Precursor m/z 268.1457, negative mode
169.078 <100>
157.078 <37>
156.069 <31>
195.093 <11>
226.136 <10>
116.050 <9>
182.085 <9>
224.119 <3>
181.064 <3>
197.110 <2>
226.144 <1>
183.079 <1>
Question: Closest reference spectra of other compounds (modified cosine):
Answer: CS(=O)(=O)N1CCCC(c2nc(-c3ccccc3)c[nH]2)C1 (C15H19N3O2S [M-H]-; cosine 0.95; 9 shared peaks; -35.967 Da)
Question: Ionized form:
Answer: [M-H]-
Question: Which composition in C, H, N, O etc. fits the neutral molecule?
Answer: C16H19N3O
Question: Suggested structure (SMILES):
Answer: CC(=O)N1CCCC(c2nc(-c3ccccc3)c[nH]2)C1
Question: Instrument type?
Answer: Bruker timsTOF Pro 2
Question: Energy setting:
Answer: 60 eV
Question: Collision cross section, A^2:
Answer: 169.6
